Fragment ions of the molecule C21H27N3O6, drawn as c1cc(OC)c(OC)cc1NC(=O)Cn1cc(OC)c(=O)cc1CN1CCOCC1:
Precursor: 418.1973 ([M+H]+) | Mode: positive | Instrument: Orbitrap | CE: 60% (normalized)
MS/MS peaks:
56.049 : 0.07 C3H6N+
70.065 : 0.12 C4H8N+
72.080 : 0.04 C4H10N+
100.075 : 1.00 C5H10NO+
126.055 : 0.32 C6H8NO2+
138.055 : 0.08 C7H8NO2+
152.070 : 0.04 C8H10NO2+
163.063 : 0.41 C9H9NO2+
166.086 : 0.07 C9H12NO2+
194.081 : 0.04 C10H12NO3+
319.129 : 0.26 C16H19N2O5+
